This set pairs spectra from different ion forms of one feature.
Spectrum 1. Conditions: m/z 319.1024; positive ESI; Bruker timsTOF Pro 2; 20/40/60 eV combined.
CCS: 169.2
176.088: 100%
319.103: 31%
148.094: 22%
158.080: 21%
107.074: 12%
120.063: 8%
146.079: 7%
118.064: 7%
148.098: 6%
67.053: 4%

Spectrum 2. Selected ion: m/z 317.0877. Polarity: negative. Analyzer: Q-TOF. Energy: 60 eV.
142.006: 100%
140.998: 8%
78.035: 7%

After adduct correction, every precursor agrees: 318.0951 from 319.1024 as [M+H]+, 318.0950 from 317.0877 as [M-H]-.
FORMULA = C14H17ClF2N2O2
FRAGMENTS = from the [M-H]- precursor, 142.006 C6H5ClNO-; 78.035 C5H4N-
SMILES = O=C(Nc1cccc(Cl)c1O)C1CCN(CC(F)F)CC1
NAME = N-(3-chloro-2-hydroxyphenyl)-1-(2,2-difluoroethyl)piperidine-4-carboxamide
